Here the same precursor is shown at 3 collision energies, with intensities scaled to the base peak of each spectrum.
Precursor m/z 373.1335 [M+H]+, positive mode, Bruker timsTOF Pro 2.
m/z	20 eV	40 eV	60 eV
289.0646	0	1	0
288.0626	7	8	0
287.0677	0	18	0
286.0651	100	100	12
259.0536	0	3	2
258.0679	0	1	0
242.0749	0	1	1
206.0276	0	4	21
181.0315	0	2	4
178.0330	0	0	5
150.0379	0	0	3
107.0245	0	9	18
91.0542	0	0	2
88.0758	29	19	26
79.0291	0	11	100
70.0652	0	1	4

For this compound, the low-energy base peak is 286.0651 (C14H12N3O2S+) and the high-energy base peak is 79.0291 (C4H3N2+).
What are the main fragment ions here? 286.0651 C14H12N3O2S+, 206.0276 C10H8NO2S+, 107.0245 C5H3N2O+, 88.0758 C4H10NO+, 79.0291 C4H3N2+
MolecularFormula: C18H20N4O3S
Which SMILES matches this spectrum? n1ccnc(C(=O)Nc2sc3c(c2C(=O)N2CCOCC2)CCCC3)c1
What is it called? N-[3-(morpholine-4-carbonyl)-4,5,6,7-tetrahydro-1-benzothiophen-2-yl]pyrazine-2-carboxamide
